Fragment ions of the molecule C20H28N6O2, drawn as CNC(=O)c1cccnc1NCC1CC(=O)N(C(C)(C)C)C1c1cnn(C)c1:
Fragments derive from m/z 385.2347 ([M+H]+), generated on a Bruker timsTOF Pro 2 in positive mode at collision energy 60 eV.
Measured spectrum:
mz,intensity
78.035,25
93.045,17
95.061,8
106.029,75
121.040,43
121.077,15
123.056,9
133.040,100
133.077,9
146.072,12
161.072,7
164.082,6
CCS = 196.6
